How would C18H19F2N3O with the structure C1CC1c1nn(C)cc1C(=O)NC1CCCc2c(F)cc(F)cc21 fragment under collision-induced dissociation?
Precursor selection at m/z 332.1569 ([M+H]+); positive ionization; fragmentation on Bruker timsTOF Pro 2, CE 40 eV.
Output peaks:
{"ms2": {"82.0299": 0.064, "94.0655": 0.052, "95.0610": 0.065, "121.0769": 0.188, "123.0926": 0.099, "127.0360": 0.545, "138.0668": 0.154, "138.1034": 0.046, "147.0614": 0.064, "149.0717": 0.413, "166.0984": 0.054, "167.0674": 1.000}}
CCS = 184.1
